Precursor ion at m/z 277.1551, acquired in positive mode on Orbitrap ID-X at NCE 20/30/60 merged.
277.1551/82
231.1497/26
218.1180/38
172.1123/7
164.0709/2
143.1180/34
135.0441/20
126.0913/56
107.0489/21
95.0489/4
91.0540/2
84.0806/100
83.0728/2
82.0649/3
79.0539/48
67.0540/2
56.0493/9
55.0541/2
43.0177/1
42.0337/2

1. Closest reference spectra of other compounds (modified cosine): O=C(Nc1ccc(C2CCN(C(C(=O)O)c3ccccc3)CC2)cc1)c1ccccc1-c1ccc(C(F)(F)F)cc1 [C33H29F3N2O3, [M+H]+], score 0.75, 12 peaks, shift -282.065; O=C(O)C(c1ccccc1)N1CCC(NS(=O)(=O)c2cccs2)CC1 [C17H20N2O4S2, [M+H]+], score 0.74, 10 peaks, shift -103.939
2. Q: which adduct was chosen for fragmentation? [M+H]+
3. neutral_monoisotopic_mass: 276.1474
4. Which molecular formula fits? C15H20N2O3
5. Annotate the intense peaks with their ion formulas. 218.1180 C13H16NO2+; 143.1180 C7H15N2O+; 126.0913 C7H12NO+; 84.0806 C5H10N+; 79.0539 C6H7+
6. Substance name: 2-(3-acetamidopiperidin-1-yl)-2-phenylacetic acid
7. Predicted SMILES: CC(=O)NC1CCCN(C(C(=O)O)c2ccccc2)C1
